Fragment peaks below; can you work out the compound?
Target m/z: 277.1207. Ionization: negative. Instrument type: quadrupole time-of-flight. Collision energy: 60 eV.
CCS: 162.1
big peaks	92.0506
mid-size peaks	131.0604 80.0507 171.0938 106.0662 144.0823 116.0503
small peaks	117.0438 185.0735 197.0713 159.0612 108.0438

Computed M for [M-H]-: 277.1207 + 1.0073 = 278.1280
Neutral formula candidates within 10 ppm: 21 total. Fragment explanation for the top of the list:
C15H14N6 -0.1 ppm, 96%
C12H15FN6O -4.2 ppm, 98%
C14H18N2O4 +4.7 ppm, 97%
C15H19FN2S +9.6 ppm, 95%
Although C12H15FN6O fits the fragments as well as C14H18N2O4 does, the formula is C14H18N2O4 (+4.7 ppm, RDBE 7).
MS2 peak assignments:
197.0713 C12H9N2O-, loss of C2H8O3
185.0735 C11H9N2O-, loss of C3H8O3
171.0938 C11H11N2-, loss of C3H6O4
131.0604 C8H7N2-, loss of C6H10O4
106.0662 C7H8N-, loss of C7H9NO4
92.0506 C6H6N-, loss of C8H11NO4
80.0507 C5H6N-, loss of C9H11NO4
Substructure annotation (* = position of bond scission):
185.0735 *C1(*)CCCN1C(=O)c1ccnc(C)c1
92.0506 *c1ccnc(C)c1
80.0507 *c1ccnc(*)c1
Match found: C14H18N2O4 / COCC1(C(=O)O)CCCN1C(=O)c1ccnc(C)c1
